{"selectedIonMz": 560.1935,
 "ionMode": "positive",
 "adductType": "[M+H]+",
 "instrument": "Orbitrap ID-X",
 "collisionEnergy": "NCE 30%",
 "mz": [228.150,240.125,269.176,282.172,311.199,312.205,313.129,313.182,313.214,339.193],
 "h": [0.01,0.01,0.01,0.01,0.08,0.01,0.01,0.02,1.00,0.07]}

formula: C26H31Cl2N7O3
fragments: 339.193 C18H23N6O+; 313.214 C17H25N6+; 311.199 C17H23N6+
class: Piperazines
smiles: CCN1CCN(c2ccc(Nc3cc(N(C)C(=O)Nc4c(Cl)c(OC)cc(OC)c4Cl)ncn3)cc2)CC1
name: Infigratinib
